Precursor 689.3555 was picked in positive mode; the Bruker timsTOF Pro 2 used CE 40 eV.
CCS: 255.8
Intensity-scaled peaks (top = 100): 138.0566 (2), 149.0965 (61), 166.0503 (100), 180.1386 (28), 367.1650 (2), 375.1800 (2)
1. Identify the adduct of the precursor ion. [2M+H]+
2. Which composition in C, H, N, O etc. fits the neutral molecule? C19H24N2O4
3. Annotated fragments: 180.1386 C11H18NO+; 166.0503 C8H8NO3+; 149.0965 C10H13O+
4. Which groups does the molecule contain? amide, methoxy, benzene ring, pyridine
5. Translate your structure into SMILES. COc1c(C)cc(CN(C)C(=O)Cn2c(C)cc(O)cc2=O)cc1C
